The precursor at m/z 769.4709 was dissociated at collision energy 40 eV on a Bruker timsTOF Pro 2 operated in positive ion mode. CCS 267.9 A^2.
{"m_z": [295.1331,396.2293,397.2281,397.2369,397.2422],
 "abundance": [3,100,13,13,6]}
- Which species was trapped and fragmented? [2M+Na]+
- Best-fit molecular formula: C18H35N3O3S
- Peak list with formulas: 396.2293 C18H35N3NaO3S+
